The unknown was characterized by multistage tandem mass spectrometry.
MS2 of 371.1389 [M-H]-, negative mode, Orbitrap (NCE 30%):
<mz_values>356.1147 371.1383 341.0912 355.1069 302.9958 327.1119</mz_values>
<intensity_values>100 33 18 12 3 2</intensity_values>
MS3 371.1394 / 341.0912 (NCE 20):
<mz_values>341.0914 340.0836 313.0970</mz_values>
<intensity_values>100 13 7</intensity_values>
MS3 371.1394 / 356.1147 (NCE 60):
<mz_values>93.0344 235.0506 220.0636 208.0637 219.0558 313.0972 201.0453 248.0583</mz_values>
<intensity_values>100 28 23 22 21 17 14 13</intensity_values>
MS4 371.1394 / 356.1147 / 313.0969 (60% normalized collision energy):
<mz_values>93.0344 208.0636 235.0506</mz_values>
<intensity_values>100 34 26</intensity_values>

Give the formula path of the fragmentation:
C23H19N2O3-, minus C2H6 gives C21H13N2O3-
C23H19N2O3-, minus CH3 gives C22H16N2O3-, minus C2H3O gives C20H13N2O2-
FORMULA	C23H20N2O3
SMILES	COc1cc2nccc(Nc3cccc(Oc4ccccc4)c3)c2cc1OC
